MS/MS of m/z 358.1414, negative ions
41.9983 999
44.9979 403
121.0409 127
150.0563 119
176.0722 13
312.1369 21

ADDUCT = [M+HCOO]-
NEUTRAL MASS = 313.1426
FORMULA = C17H19N3O3
PRECURSOR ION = C18H20N3O5-
FRAGMENTS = 150.0563 C8H8NO2-, 121.0409 C6H5N2O-, 41.9983 CNO-
RDBE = 10
SMILES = COc1cccc(C(=O)NCCCNC(=O)c2ccncc2)c1
INSTRUMENT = Orbitrap ID-X
COLLISION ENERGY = NCE 60%
